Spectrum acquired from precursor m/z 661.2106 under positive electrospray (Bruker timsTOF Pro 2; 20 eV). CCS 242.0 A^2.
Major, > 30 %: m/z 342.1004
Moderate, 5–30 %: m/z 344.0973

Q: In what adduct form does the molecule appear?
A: [2M+Na]+
Q: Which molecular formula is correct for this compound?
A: C14H17N5O2S
